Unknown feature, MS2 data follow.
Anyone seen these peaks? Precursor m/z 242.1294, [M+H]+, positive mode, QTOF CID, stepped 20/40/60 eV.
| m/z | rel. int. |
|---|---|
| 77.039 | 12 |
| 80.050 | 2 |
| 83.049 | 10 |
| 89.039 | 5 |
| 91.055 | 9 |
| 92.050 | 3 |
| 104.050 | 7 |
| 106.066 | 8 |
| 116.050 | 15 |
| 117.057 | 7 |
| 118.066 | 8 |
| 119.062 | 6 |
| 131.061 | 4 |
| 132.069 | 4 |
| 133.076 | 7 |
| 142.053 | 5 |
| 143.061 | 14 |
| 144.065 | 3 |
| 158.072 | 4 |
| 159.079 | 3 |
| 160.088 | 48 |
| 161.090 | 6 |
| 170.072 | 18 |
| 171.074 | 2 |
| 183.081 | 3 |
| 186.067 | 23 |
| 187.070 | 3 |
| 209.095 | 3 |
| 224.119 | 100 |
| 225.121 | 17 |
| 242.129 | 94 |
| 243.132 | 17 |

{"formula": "C14H15N3O", "smiles": "CC1CC1C(=O)Nc1ccn(-c2ccccc2)n1"}
